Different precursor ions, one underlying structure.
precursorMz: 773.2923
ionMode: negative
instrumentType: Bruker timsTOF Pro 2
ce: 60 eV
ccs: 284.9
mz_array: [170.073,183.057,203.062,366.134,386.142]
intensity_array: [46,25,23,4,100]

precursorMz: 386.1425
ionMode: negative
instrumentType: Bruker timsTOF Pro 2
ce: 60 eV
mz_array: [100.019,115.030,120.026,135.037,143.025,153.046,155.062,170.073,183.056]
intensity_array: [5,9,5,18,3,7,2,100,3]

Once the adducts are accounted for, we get 387.1498 from 773.2923 as [2M-H]-; 387.1498 from 386.1425 as [M-H]-.
{"formula": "C22H18FN5O", "fragments": "from the [M-H]- precursor, 153.046 C10H5N2-, 135.037 C7H4FN2-, 120.026 C7H3FN-, 115.030 C7H3N2-, 100.019 C7H2N-", "smiles": "C1CC(C(=O)Nc2ccc(-c3cncnc3)cc2)CN1c1ccc(C#N)cc1F"}
